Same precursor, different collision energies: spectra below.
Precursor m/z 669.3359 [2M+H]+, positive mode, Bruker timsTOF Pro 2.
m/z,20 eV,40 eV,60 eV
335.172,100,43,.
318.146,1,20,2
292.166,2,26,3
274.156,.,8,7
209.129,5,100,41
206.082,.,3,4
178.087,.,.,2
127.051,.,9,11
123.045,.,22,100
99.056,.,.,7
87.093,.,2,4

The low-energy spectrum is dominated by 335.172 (C16H23N4O4+), the high-energy spectrum by 123.045 (C7H7O2+).
1. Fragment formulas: 335.172 C16H23N4O4+; 292.166 C15H22N3O3+; 209.129 C11H17N2O2+; 127.051 C5H7N2O2+; 123.045 C7H7O2+
2. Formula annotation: C16H22N4O4
3. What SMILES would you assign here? Cc1cc(C(=O)N2CCN(C(=O)C3(NC(N)=O)CC3)CC2)c(C)o1
